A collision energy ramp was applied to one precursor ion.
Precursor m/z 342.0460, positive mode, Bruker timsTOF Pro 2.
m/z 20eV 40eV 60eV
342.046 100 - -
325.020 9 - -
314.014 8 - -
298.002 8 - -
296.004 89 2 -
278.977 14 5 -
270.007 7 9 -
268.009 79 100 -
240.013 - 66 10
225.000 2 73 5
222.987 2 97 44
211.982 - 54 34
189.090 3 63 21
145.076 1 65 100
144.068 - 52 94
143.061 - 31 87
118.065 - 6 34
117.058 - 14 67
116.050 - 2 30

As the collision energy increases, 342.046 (C13H17BrN3O3+) gives way to 145.076 (C9H9N2+) as the dominant ion.
ADDUCT	[M+H]+
FORMULA	C13H16BrN3O3
SMILES	CCOC(=O)c1nc(N2CCC(C(N)=O)C2)ccc1Br
